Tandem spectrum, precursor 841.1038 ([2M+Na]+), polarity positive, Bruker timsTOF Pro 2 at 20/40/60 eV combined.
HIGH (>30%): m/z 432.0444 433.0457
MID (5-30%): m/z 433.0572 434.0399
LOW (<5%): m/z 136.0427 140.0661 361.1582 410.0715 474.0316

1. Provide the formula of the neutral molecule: C20H15N3O3S2
2. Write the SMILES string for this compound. NS(=O)(=O)c1cccc(NC(=O)c2cc(-c3cccs3)nc3ccccc23)c1
